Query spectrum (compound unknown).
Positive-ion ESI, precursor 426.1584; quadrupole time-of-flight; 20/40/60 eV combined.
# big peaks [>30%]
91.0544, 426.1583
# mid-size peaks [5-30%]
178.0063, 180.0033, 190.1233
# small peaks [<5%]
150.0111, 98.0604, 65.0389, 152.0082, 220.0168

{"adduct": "[M+H]+", "neutral_mass": "425.1506", "precursor_ion": "C23H25ClN3O3+", "fragments": "190.1233 C12H16NO+; 178.0063 C9H5ClNO+; 150.0111 C8H5ClN+; 98.0604 C5H8NO+; 91.0544 C7H7+", "diagnostic_ions": "91.0544 = benzyl/tropylium", "formula": "C23H24ClN3O3", "rdbe": "13", "groups": "amide, tertiary amine, benzene ring, morpholine, aryl chloride", "smiles": "Cc1onc(-c2ccccc2Cl)c1C(=O)NCC1CN(Cc2ccccc2)CCO1", "name": "N-[(4-benzylmorpholin-2-yl)methyl]-3-(2-chlorophenyl)-5-methyl-1,2-oxazole-4-carboxamide"}
